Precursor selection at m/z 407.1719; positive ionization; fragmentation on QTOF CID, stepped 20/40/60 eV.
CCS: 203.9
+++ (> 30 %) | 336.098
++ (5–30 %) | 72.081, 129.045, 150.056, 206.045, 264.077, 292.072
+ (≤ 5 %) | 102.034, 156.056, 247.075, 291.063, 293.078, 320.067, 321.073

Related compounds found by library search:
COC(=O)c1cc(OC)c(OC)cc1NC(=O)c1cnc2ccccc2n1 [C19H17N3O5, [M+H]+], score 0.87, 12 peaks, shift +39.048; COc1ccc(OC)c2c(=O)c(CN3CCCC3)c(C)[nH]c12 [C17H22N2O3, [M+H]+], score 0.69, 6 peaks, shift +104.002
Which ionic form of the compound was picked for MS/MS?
[M+H]+
Candidate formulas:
C22H22N4O4 (+1.3 ppm), C10H25F2N8O5P (-1.8 ppm), C18H30O8S (-3.7 ppm); 145 CHNOPSFCl formulas within 10 ppm
Formula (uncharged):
C22H22N4O4
Propose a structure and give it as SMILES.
COc1cc(NC(=O)c2cnc3ccccc3n2)c(C(=O)N2CCCC2)cc1OC
